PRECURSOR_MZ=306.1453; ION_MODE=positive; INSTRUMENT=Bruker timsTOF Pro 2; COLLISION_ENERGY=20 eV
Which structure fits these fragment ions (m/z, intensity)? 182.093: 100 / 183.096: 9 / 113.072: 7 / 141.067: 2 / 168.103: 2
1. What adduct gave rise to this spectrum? [M+H]+
2. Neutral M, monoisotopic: 305.1376
3. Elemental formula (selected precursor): C15H20N3O4+
4. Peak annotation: 182.093 C8H12N3O2+, 113.072 C5H9N2O+
5. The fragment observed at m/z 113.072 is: C5H9N2O+
6. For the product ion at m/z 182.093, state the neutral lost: C7H8O2
7. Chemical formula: C15H19N3O4
8. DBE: 8
9. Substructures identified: methoxy; urea; benzene ring
10. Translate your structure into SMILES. Cc1noc(C)c1NC(=O)NCCOc1cccc(OC)c1
11. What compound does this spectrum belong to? 3-(3,5-dimethyl-1,2-oxazol-4-yl)-1-[2-(3-methoxyphenoxy)ethyl]urea
